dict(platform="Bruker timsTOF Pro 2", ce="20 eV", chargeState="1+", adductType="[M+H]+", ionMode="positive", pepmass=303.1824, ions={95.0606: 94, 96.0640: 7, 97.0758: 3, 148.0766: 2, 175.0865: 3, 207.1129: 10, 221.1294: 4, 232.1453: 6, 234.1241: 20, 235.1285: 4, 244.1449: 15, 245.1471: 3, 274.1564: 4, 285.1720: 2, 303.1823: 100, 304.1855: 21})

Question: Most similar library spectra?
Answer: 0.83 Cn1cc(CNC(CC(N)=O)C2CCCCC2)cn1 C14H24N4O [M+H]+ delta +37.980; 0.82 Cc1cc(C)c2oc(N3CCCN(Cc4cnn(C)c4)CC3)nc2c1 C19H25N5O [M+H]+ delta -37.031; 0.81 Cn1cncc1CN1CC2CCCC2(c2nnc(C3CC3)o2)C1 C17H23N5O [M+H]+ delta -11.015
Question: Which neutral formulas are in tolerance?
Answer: C16H22N4O2 (+2.8 ppm), C11H23ClN8 (+5.6 ppm), C15H26O6 (+7.2 ppm); 17 CHNOPSFCl formulas within 10 ppm
Question: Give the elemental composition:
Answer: C16H22N4O2
Question: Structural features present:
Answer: amide, tertiary amine, pyrrolidine, furan, imidazole
Question: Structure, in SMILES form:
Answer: CC(=O)NCc1ccc(C2CCCN2Cc2cncn2C)o1
Question: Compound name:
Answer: N-[(5-{1-[(1-methyl-1H-imidazol-5-yl)methyl]pyrrolidin-2-yl}furan-2-yl)methyl]acetamide
